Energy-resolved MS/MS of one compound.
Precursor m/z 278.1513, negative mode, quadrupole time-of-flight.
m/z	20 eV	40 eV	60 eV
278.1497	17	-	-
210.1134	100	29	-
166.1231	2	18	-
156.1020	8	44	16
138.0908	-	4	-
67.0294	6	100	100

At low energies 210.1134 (C11H16NO3-) dominates the spectrum; 67.0294 (C3H3N2-) does so at high energies.
1. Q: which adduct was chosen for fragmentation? [M-H]-
2. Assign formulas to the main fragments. 210.1134 C11H16NO3-; 166.1231 C10H16NO-; 156.1020 C8H14NO2-; 67.0294 C3H3N2-
3. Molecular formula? C14H21N3O3
4. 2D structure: O=C(O)CCC1CCCN(C(=O)CCn2ccnc2)C1
5. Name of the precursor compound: 3-{1-[3-(1H-imidazol-1-yl)propanoyl]piperidin-3-yl}propanoic acid
